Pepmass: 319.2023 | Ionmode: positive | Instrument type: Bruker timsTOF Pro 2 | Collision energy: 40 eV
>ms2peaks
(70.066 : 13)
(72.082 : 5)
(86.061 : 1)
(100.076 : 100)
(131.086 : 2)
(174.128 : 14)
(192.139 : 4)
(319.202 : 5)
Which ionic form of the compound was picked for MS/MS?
[M+H]+
What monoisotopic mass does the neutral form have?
318.1943
What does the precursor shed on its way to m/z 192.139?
C6H9NO2
Are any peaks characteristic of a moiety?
100.076 = methylene-morpholinium
State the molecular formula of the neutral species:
C18H26N2O3
Equivalents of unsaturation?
7
Identify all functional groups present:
amide; alcohol; tertiary amine; benzene ring; piperidine; morpholine
Report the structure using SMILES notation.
CN1CCOC(C(=O)N2CCC(c3ccccc3CO)CC2)C1
Which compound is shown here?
{2-[1-(4-methylmorpholine-2-carbonyl)piperidin-4-yl]phenyl}methanol
